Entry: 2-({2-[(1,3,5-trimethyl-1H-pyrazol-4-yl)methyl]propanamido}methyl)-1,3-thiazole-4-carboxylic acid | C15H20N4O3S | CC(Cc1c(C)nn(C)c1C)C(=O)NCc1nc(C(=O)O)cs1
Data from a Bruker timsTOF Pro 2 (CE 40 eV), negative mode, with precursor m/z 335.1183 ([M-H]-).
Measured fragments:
113.0180 100 "C4H5N2S-"
127.0101 36
250.1003 13
70.9842 3
